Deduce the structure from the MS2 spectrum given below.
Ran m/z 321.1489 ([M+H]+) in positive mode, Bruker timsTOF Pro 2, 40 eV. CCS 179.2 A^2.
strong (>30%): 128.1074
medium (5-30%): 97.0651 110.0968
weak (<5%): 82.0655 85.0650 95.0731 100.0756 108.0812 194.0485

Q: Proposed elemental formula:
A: C16H21ClN4O
Q: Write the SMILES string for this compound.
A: Cn1c(CN2CCCC(O)CC2)nnc1-c1ccc(Cl)cc1
Q: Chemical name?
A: 1-{[5-(4-chlorophenyl)-4-methyl-4H-1,2,4-triazol-3-yl]methyl}azepan-4-ol
